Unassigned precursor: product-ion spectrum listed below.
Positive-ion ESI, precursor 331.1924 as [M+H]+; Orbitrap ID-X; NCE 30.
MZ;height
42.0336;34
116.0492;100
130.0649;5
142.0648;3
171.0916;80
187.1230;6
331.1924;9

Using [M+H]+, the arithmetic 331.1924 - 1.0073 gives 330.1851 Da for M.
Mass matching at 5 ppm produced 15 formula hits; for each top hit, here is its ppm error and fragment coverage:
C8H21F3N10O -0.2 ppm, 56%
C18H23FN4O -1.4 ppm, 100%
C21H22N4 +2.0 ppm, 100%
C11H20F2N10 +3.3 ppm, 65%
C20H27ClN2 -3.5 ppm, 100%
Fragment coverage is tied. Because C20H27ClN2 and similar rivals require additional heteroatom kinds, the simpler C21H22N4 is chosen (+2.0 ppm; RDBE 13).
Identify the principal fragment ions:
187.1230 C12H15N2+, loss of C9H8N2
171.0916 C11H11N2+, loss of C10H12N2
130.0649 C9H8N+, loss of C12H15N3
116.0492 C8H6N+, loss of C13H17N3
42.0336 C2H4N+, loss of C19H19N3
Rough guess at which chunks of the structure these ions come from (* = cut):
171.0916 *C1CN(Cc2cccc(C#N)c2)C1
116.0492 *Cc1cccc(C#N)c1
We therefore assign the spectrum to CC(C)c1nc2ccccc2n1C1CN(Cc2cccc(C#N)c2)C1, a compound of formula C21H22N4.
